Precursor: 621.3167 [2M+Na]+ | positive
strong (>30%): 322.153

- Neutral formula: C17H21N3O2
- MS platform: Bruker timsTOF Pro 2
- Which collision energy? 20 eV
- Collision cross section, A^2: 247.7
